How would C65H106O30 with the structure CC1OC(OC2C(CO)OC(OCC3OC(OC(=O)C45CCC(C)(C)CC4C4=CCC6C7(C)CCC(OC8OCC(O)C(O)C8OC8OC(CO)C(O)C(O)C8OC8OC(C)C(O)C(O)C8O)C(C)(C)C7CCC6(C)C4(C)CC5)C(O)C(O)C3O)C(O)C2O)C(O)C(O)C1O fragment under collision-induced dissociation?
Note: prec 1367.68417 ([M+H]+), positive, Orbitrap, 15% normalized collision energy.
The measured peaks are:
85.02852: 25 | 111.04430: 23 | 129.05508: 38 | 147.06569: 25 | 257.10336: 18 | 273.09857: 70 | 279.10910: 75 | 293.12506: 100 | 295.10425: 35 | 309.11996: 90 | 439.35919: 43 | 441.16266: 18
